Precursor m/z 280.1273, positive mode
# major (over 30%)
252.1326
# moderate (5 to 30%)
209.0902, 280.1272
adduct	[M+H]+
formula	C11H16F3N3O2
precursor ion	C11H17F3N3O2+
neutral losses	CO (carbon monoxide) to 252.1326
smiles	CC1C(=O)NCCN1C1CCN(CC(F)(F)F)C1=O
instrument	Bruker timsTOF Pro 2
collision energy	20 eV
ccs	157.1
